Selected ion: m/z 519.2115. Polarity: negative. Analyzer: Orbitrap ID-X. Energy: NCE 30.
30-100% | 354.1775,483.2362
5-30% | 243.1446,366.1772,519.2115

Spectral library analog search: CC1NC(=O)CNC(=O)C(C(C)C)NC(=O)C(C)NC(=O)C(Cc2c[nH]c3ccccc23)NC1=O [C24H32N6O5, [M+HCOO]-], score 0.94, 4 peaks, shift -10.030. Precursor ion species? [M+Cl]-. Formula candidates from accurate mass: C24H34F6O3 (+1.8 ppm), C24H32N6O5 (-2.7 ppm), C19H35F3N6O3S (-4.6 ppm); 95 CHNOPSFCl formulas within 5 ppm. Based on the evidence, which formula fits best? C24H32N6O5. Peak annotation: 483.2362 C24H31N6O5-; 366.1772 C16H24N5O5-; 354.1775 C15H24N5O5-. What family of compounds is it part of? Carboxylic acids and derivatives. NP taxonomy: Amino acids and Peptides; Oligopeptides; Cyclic peptides. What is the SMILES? CC1NC(=O)C(Cc2c[nH]c3ccccc23)NC(=O)C(C)NC(=O)C(C(C)C)NC(=O)CNC1=O. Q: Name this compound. Segetalin b.
